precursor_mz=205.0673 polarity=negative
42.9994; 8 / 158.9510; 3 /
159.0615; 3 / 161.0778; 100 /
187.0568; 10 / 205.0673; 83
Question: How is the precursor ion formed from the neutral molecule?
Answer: [M-H]-
Question: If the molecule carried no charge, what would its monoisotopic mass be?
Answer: 206.0750
Question: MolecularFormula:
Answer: C10H11BO4
Question: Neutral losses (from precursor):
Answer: H2O (water) to 187.0568, CO2 (carbon dioxide) to 161.0778
Question: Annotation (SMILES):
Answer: O=C(O)CCc1cccc2c1B(O)OC2
Question: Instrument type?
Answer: Orbitrap ID-X
Question: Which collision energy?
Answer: 20% (normalized)
